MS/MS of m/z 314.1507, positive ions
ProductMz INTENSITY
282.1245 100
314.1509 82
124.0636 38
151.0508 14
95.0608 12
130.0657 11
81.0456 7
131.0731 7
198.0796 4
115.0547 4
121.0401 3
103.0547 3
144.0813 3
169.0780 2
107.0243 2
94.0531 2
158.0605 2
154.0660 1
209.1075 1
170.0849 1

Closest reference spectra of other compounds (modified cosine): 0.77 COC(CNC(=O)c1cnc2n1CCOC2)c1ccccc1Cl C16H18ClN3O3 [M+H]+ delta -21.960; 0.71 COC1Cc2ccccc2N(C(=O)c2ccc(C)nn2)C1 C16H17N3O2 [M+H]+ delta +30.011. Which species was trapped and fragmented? [M+H]+. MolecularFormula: C17H19N3O3. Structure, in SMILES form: COC1c2ccccc2CC1NC(=O)c1cnc2n1CCOC2. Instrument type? Bruker timsTOF Pro 2. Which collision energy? 20/40/60 eV combined. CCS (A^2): 179.8.
